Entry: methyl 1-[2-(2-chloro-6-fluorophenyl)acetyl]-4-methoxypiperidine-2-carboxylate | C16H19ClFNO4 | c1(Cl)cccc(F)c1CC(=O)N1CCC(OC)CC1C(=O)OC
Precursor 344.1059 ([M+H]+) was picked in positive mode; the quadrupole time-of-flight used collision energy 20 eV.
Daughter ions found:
strong (>30%): 114.0918 174.1133 284.0852
medium (5-30%): 82.0657 142.0869 143.0066 312.0803 344.1072
weak (<5%): 252.0588
Ion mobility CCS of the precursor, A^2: 170.7
